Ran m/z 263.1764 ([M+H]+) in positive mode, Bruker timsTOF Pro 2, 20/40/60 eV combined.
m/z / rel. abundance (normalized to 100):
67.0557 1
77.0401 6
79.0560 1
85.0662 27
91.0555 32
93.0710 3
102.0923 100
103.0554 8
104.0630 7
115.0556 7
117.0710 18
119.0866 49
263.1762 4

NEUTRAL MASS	262.1681
PRECURSOR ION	C15H23N2O2+
FRAGMENTS	119.0866 C9H11+, 102.0923 C5H12NO+, 91.0555 C7H7+
FORMULA	C15H22N2O2
RDBE	6
GROUPS	urea, benzene ring
SMILES	CCc1ccccc1CNC(=O)NC1CCOCC1
